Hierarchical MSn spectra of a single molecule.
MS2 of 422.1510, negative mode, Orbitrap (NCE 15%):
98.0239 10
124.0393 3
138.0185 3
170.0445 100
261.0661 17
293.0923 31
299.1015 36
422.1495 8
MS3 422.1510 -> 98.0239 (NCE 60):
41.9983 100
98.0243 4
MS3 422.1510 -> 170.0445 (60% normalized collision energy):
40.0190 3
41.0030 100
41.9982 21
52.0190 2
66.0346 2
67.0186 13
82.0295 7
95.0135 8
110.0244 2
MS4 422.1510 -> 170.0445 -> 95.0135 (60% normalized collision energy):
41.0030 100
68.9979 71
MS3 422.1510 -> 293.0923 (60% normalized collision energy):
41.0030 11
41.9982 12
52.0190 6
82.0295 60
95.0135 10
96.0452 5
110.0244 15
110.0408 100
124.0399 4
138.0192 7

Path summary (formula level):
C23H21FN3O4- -(C19H17FN2O2)-> C4H4NO2-
C23H21FN3O4- -(C6H8FNO)-> C17H13N2O3-
Q: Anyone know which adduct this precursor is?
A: [M-H]-
Q: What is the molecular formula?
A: C23H22FN3O4
Q: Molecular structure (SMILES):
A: COC(=O)C(Cc1c[nH]c2ccccc12)NC(=O)C1CC(=O)N(c2ccccc2F)C1
Q: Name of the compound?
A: EiM08-09419
